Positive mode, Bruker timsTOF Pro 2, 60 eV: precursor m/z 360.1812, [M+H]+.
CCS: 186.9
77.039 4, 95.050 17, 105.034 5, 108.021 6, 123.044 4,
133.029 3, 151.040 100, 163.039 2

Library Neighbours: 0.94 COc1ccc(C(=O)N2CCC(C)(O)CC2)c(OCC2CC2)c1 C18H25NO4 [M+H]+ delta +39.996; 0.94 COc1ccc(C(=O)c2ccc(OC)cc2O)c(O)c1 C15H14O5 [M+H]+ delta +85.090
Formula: C20H25NO5
Precursor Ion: C20H26NO5+
Diagnostic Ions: 105.034 = benzoyl, 77.039 = phenyl
Groups: carboxylic acid, amide, methoxy, benzene ring, pyrrolidine
Smiles: C1(C2CN(C(=O)c3ccc(OC)cc3OCC3CC3)CC2C(=O)O)CC1
